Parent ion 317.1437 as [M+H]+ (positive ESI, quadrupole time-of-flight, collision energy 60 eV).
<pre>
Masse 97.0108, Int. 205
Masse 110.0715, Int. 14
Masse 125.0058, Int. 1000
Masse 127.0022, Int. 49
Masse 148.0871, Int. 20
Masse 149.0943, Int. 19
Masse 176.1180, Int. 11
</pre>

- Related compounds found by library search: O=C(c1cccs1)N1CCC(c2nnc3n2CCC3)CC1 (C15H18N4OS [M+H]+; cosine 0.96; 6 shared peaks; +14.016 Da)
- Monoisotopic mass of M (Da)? 316.1358
- Chemical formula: C16H20N4OS
- What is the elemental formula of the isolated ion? C16H21N4OS+
- Product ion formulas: 125.0058 C6H5OS+; 97.0108 C5H5S+
- What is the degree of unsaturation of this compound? 9
- Substructures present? amide, piperidine, thiophene
- Compound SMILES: Cc1ccsc1C(=O)N1CCC(c2nnc3n2CCC3)CC1
